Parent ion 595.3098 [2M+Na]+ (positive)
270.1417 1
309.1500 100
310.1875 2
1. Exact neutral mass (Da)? 286.1605
2. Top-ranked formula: C13H20F2N4O
3. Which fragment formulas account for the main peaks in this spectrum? 309.1500 C13H20F2N4NaO+
4. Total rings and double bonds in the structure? 5
5. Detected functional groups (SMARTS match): amide; tertiary amine; piperidine; imidazole
6. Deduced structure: Cn1cnc(CNC(=O)C2CCCN(CC(F)F)C2)c1
7. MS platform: Bruker timsTOF Pro 2
8. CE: stepped 20/40/60 eV
9. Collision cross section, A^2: 242.1
